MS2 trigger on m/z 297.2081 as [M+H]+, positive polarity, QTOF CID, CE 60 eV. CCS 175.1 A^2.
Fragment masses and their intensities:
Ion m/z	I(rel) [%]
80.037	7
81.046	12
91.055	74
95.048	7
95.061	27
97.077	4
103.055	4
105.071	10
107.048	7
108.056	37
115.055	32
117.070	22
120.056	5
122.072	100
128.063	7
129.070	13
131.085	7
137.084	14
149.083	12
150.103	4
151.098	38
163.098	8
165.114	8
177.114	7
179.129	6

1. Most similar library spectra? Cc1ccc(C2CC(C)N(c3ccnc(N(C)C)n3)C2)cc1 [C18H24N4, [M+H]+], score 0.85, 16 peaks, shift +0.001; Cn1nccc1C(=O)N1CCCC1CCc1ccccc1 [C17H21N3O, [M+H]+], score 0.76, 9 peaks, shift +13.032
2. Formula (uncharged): C18H24N4
3. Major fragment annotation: 151.098 C7H11N4+, 122.072 C6H8N3+, 91.055 C7H7+
4. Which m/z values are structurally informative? 91.055 = benzyl/tropylium
5. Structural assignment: c1cc(N2CCCC(c3ccccc3)CC2)nc(N(C)C)n1
